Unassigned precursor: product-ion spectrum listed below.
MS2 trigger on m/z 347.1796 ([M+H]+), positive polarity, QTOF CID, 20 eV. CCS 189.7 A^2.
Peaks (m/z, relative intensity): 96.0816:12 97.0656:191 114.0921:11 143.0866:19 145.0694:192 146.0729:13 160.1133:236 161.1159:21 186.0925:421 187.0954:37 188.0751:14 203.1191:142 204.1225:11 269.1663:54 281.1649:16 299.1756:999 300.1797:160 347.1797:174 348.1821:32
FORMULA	C19H26N2O2S
GROUPS	urea; thioether; benzene ring
SMILES	CSC1(CNC(=O)N2CCC=C(c3ccccc3)C2)CCOCC1
